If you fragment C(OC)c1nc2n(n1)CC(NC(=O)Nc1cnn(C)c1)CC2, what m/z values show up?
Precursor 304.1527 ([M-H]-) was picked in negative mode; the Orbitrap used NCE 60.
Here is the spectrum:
41.9981  1.000 (CNO-), 55.0298  0.048 (C2H3N2-), 80.0501  0.103 (C5H6N-), 81.0328  0.067 (C3H3N3-), 84.0086  0.128, 96.0562  0.070 (C4H6N3-), 125.0589  0.084, 131.0610  0.068, 164.0826  0.076 (C8H10N3O-), 167.0932  0.062 (C7H11N4O-), 173.0712  0.060, 181.1087  0.139 (C8H13N4O-), 246.0859  0.065 (C10H10N6O2-)
